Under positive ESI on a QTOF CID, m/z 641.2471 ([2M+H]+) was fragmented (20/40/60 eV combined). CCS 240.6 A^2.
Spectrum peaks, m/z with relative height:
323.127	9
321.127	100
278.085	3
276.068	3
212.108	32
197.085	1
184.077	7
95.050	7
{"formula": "C16H20N2O3S", "name": "1-(cyclopent-1-ene-1-carbonyl)-N,N-dimethyl-2,3-dihydro-1H-indole-6-sulfonamide", "smiles": "N(C)(C)S(=O)(=O)c1ccc2c(c1)N(C(=O)C1=CCCC1)CC2"}
